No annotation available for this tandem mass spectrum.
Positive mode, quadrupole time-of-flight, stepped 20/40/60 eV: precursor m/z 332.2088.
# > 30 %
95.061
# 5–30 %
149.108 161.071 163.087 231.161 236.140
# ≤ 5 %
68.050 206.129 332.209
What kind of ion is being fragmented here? [M+H]+
exact_mass_neutral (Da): 331.2008
Parent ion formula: C17H26N5O2+
Which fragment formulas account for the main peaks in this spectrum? 236.140 C12H18N3O2+, 163.087 C9H11N2O+, 95.061 C5H7N2+
State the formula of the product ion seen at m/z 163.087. C9H11N2O+
What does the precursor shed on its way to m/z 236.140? C5H8N2
Give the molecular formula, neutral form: C17H25N5O2
DBE: 8
Does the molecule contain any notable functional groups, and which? amide, methoxy, pyrazole
Best-matching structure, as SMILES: COCCN(Cc1ccnn1C)C(=O)c1nn(C)c2c1CCCC2
